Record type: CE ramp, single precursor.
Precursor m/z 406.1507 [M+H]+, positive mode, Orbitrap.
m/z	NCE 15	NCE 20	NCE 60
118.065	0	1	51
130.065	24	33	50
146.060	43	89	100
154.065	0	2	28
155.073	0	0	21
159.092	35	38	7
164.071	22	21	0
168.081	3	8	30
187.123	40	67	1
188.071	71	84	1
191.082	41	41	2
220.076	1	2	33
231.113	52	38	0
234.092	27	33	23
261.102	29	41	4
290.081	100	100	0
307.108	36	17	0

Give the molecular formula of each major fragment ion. 231.113 C13H15N2O2+, 188.071 C11H10NO2+, 187.123 C12H15N2+, 159.092 C10H11N2+, 155.073 C11H9N+, 154.065 C11H8N+, 130.065 C9H8N+, 118.065 C8H8N+. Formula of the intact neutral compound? C21H19N5O4. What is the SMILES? CC(C(=O)NC(Cc1c[nH]c2ccccc12)C(=O)O)n1nnc2ccccc2c1=O.
